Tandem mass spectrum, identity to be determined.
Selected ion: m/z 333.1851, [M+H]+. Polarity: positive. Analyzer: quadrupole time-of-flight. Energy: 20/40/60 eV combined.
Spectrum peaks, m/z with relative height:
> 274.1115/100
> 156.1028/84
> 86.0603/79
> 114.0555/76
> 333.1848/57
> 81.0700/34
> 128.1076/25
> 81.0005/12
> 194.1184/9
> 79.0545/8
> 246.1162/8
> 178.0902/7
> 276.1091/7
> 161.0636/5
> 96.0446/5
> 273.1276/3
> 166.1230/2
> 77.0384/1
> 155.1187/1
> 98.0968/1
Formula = C15H28N2O4S
Smiles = CC(C)NC(=O)CCCC(=O)NC1CCCC(S(C)(=O)=O)C1
Name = N'-(3-methanesulfonylcyclohexyl)-N-(propan-2-yl)pentanediamide
